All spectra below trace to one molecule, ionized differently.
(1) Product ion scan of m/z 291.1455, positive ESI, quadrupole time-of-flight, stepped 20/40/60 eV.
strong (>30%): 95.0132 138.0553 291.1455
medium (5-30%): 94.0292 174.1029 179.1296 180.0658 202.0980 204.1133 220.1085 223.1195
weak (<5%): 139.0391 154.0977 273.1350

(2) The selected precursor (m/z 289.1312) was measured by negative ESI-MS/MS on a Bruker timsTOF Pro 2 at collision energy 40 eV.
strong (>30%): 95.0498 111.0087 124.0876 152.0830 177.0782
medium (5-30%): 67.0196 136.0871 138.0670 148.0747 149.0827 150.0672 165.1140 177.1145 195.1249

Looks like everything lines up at 290.1382 from 291.1455 as [M+H]+; 290.1385 from 289.1312 as [M-H]- neutral.
FORMULA	C14H18N4O3
FRAGMENTS	from the [M-H]- precursor, 195.1249 C9H15N4O-, 177.0782 C8H9N4O-, 152.0830 C7H10N3O-, 124.0876 C6H10N3-, 67.0196 C4H3O-
SMILES	CCCc1n[nH]c(C2CN(C(=O)c3ccco3)CCO2)n1
